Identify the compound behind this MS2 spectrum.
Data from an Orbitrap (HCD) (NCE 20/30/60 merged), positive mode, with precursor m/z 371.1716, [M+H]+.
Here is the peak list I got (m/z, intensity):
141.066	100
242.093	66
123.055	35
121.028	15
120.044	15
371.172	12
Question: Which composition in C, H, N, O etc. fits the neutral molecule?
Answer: C19H22N4O4
Question: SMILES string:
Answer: Cc1cc(C(=O)Nc2ccc(C(=O)N3CCC(C(=O)O)CC3)cc2)nn1C
